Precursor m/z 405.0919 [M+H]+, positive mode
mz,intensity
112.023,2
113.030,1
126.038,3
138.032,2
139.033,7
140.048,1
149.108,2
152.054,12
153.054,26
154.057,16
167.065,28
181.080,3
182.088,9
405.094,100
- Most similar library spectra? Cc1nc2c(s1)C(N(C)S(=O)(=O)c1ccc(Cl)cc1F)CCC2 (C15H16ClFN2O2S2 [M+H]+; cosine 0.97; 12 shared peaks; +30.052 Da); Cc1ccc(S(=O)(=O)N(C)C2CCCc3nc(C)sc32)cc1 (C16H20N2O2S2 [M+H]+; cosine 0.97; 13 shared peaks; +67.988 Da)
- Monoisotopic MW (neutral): 404.0840
- Formula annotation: C17H19F3N2O2S2
- Can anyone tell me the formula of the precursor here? C17H20F3N2O2S2+
- What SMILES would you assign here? Cc1nc2c(s1)C(N(C)S(=O)(=O)c1ccc(C(F)(F)F)c(C)c1)CCC2
- MS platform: Bruker timsTOF Pro 2
- Collision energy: 20/40/60 eV combined
- Collision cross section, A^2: 191.7
